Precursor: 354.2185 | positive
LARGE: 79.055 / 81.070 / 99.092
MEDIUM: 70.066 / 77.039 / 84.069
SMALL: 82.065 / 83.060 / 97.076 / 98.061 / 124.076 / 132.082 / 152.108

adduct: [M+H]+
formula: C21H27N3O2
rdbe: 10
name: 2-[4-(cyclohex-3-ene-1-carbonyl)piperazin-1-yl]-1-(2,3-dihydro-1H-indol-1-yl)ethan-1-one
smiles: O=C(C1CC=CCC1)N1CCN(CC(=O)N2CCc3ccccc32)CC1
instrument: Bruker timsTOF Pro 2
collision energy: 60 eV
ccs: 197.9
